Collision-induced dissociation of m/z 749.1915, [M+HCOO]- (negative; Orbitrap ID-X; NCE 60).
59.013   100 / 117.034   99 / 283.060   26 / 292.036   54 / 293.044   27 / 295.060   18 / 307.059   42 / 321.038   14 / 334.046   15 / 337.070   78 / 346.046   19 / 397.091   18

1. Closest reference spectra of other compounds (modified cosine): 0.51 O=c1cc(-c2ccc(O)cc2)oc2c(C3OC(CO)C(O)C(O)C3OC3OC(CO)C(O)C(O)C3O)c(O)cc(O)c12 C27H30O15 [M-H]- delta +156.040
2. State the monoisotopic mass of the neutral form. 704.1952
3. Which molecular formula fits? C33H36O17
4. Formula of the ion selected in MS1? C34H37O19-
5. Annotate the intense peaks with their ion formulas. 337.070 C19H13O6-, 117.034 C8H5O-, 59.013 C2H3O2-
6. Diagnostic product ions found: 59.013 = acetate or sugar cross-ring ion
7. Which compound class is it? Phenylpropanoids and polyketides > Flavonoids > Flavonoid glycosides
8. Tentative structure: COc1c(C2OCC(OC(C)=O)C(OC(C)=O)C2OC(C)=O)c(O)cc2oc(-c3ccc(OC4OC(CO)C(O)C(O)C4O)cc3)cc(=O)c12
